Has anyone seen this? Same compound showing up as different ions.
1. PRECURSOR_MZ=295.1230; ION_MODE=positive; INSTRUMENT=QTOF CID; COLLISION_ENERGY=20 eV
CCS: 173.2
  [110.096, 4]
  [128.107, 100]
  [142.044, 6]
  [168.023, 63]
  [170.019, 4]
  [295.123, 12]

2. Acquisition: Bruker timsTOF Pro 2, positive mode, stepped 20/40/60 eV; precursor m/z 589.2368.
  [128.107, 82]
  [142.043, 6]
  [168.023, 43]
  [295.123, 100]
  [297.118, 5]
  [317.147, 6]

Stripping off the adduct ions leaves 294.1157 from 295.1230 as [M+H]+; 294.1148 from 589.2368 as [2M+H]+.
Q: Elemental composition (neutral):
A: C13H18N4O2S
Q: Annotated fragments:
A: from the [M+H]+ precursor, 168.023 C6H6N3OS+; 142.044 C5H8N3S+; 128.107 C7H14NO+; 110.096 C7H12N+
Q: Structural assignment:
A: O=C(Nc1nnc(C2CC2)s1)NC1CC2CC(O)C1C2
